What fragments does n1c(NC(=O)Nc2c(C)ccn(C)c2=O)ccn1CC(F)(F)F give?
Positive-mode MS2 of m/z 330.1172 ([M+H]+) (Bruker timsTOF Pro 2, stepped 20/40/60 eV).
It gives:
+++ 30-100%: [139.087]
++ 5-30%: [165.066, 192.038, 122.035, 124.064, 166.063]
+ 0-5%: [172.032, 109.077, 137.071, 94.066, 96.069, 330.118]
